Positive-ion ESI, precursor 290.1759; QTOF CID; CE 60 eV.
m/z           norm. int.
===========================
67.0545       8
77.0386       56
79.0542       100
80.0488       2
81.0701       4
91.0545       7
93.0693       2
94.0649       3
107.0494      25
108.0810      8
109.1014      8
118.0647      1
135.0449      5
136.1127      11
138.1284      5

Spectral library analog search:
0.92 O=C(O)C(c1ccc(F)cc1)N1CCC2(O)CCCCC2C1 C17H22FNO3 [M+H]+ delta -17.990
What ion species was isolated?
[M+H]+
Formula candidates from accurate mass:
C10H23N7OS (+0.5 ppm), C14H24FNO4 (-1.1 ppm), C17H23NO3 (+2.9 ppm), C15H25F2NS (+3.6 ppm), C12H23F4NO2 (+7.4 ppm); 12 CHNOPSFCl formulas within 10 ppm
State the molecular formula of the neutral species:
C17H23NO3
Which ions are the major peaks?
107.0494 C7H7O+; 79.0542 C6H7+; 77.0386 C6H5+
Identify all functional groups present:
carboxylic acid, alcohol, tertiary amine, benzene ring, piperidine
Identify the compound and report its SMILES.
O=C(O)C(c1ccccc1)N1CCC2(O)CCCCC2C1
